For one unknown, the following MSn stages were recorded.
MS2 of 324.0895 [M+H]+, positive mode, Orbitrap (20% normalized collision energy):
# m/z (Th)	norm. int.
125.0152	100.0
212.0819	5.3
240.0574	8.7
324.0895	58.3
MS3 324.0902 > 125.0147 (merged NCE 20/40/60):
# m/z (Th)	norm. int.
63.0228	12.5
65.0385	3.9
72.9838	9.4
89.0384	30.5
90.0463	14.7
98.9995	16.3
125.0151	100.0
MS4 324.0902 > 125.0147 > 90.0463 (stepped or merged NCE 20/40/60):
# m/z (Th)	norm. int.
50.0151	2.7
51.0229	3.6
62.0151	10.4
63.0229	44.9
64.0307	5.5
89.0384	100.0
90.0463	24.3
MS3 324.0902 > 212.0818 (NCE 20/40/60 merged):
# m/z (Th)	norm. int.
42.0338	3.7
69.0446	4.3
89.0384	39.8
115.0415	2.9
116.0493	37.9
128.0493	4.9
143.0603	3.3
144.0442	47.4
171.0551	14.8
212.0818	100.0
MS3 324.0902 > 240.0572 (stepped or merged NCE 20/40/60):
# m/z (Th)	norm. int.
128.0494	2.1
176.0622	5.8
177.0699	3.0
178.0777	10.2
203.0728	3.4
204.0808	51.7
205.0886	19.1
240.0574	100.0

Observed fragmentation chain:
C18H15ClN3O+ -(C11H9N3O)-> C7H6Cl+ -(Cl)-> C7H6+
C18H15ClN3O+ -(C6H5Cl)-> C12H10N3O+
C18H15ClN3O+ -(C3H4N2O)-> C15H11ClN+
So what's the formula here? C18H14ClN3O
What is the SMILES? c1ccc2cc(-c3nnc(C)o3)n(Cc3ccccc3Cl)c2c1
